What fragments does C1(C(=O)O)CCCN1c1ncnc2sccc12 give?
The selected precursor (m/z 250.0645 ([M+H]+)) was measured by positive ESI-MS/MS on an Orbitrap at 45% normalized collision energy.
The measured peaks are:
mz = [137.017, 152.028, 164.028, 177.036, 204.059, 205.067, 206.075, 250.065];
relInt = [11, 9, 44, 19, 27, 8, 100, 43];
